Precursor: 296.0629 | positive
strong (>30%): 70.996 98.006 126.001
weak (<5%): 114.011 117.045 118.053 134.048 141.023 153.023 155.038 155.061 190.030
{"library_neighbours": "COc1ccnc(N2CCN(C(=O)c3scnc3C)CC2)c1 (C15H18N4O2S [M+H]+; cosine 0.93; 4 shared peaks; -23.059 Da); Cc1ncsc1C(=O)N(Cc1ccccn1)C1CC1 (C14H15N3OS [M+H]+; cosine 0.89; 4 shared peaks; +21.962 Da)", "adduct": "[M+H]+", "formula": "C13H14ClN3OS", "smiles": "CCNc1ccc(Cl)cc1NC(=O)c1scnc1C", "instrument": "Bruker timsTOF Pro 2", "collision_energy": "60 eV", "ccs": "166.1"}
